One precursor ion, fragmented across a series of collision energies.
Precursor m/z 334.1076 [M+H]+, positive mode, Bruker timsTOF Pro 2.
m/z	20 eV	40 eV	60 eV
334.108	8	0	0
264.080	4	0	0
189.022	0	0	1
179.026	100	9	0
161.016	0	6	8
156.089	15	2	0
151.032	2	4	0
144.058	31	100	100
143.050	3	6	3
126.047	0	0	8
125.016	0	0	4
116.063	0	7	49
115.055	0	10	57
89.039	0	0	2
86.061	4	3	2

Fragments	179.026 C10H8ClO+; 156.089 C5H10N5O+; 116.063 C9H8+; 115.055 C9H7+
Formula	C15H16ClN5O2
Name	rac-4-[(1R,2R)-2-(2-chlorophenyl)cyclopropanecarbonyl]-3-(1H-1,2,3,4-tetrazol-5-yl)morpholine
Smiles	O=C(C1CC1c1ccccc1Cl)N1CCOCC1c1nnn[nH]1
